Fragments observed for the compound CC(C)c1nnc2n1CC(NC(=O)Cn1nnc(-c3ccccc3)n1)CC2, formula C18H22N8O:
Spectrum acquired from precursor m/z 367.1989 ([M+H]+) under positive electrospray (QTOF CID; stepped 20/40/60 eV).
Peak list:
mz_values: [104.050,122.071,125.095,138.103,148.087,150.103,164.119,180.137,207.124,311.186,339.193,367.199]
intensity_values: [120,50,142,168,51,62,369,55,586,93,999,91]
assignment: [null,"C6H8N3+",null,"C7H12N3+","C8H10N3+","C8H12N3+","C9H14N3+",null,"C10H15N4O+",null,null,"C18H23N8O+"]
